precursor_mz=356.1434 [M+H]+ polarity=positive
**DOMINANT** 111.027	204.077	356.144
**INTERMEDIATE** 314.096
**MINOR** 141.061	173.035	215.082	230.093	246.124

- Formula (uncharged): C19H21N3O2S
- What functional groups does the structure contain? amide, benzene ring, thiophene
- Give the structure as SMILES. O=C(c1nn(C(C)C)c(=O)c2ccccc12)N(C)C(C)c1cccs1
- Which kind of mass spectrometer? Bruker timsTOF Pro 2
- Which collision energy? 20 eV
- CCS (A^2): 180.6
